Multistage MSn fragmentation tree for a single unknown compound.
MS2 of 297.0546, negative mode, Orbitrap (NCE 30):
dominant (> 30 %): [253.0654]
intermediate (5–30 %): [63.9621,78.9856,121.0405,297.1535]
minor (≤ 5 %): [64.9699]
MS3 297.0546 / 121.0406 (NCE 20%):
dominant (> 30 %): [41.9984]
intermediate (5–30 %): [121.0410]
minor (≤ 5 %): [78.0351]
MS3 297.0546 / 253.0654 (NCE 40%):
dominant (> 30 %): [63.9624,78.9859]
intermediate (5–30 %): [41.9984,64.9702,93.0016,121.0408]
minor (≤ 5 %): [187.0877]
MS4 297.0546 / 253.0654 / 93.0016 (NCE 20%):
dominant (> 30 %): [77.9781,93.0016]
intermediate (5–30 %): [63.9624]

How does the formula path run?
C12H13N2O5S-, minus C6H8O4S gives C6H5N2O-
C12H13N2O5S-, minus CO2 gives C11H13N2O3S-, minus C9H8N2O gives C2H5O2S-
adduct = [M-H]-
formula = C12H14N2O5S
smiles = O=C(O)c1ccc(C(=O)NC2CCCS(=O)(=O)C2)cn1
